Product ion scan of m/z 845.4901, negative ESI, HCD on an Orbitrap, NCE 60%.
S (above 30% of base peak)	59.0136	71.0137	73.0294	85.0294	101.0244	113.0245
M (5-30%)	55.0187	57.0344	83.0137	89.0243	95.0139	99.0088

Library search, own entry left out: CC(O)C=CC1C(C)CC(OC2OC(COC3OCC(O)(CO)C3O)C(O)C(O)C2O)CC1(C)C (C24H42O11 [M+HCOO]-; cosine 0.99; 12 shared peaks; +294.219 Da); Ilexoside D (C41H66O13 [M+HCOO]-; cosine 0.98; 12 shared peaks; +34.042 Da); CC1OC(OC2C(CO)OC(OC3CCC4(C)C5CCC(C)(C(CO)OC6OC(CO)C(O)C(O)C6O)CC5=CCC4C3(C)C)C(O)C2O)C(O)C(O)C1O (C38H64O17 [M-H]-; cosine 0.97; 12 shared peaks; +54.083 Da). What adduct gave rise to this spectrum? [M+HCOO]-. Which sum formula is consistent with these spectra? C42H72O14. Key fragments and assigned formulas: 113.0245 C5H5O3-; 101.0244 C4H5O3-; 89.0243 C3H5O3-; 85.0294 C4H5O2-; 83.0137 C4H3O2-; 73.0294 C3H5O2-; 71.0137 C3H3O2-; 59.0136 C2H3O2-. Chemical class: Steroids and steroid derivatives / Steroidal glycosides. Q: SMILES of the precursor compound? CC(CCC(O)C(C)(C)O)C1CCC2(C)C3CC=C4C(CCC(OC5OC(COC6OC(CO)C(O)C(O)C6O)C(O)C(O)C5O)C4(C)C)C3(C)C(O)CC12C. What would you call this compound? Mogroside II-A2.
